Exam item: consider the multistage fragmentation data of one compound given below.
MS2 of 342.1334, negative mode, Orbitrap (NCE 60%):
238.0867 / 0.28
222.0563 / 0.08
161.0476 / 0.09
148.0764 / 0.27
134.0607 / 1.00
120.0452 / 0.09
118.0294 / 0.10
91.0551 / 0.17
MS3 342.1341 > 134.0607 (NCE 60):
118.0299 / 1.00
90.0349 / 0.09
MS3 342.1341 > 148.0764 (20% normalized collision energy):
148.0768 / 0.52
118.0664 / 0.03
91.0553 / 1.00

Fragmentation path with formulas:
C19H20NO5- -(C11H12O4)-> C8H8NO-
C19H20NO5- -(C10H10O4)-> C9H10NO-
1. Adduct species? [M-H]-
2. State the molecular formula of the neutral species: C19H21NO5
3. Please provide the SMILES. c1(C)ccc(C(=O)O)cc1C(=O)N(C)C(CO)c1ccc(OC)cc1
